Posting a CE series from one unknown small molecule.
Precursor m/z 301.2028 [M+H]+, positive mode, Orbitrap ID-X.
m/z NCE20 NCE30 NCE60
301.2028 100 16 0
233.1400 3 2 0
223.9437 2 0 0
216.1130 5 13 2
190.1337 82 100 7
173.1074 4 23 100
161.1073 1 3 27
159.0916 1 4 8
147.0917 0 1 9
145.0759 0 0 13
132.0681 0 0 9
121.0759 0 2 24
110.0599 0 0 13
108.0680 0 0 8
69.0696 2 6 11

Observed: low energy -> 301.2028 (C17H25N4O+) base peak; high energy -> 173.1074 (C11H13N2+) base peak.
Elemental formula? C17H24N4O. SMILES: c1ccc2c(n1)N1CCCC1CN(C(=O)NC(C)C1CC1)C2.
